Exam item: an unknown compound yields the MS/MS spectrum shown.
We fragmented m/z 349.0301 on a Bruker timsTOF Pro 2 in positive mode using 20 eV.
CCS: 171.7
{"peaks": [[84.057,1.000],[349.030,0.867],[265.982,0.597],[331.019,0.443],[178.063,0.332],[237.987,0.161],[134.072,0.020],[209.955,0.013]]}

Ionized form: [M+H]+. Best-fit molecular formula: C14H13BrN4O2. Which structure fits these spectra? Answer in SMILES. O=C(Nc1cc[nH]n1)C1CCN(c2ccccc2Br)C1=O.
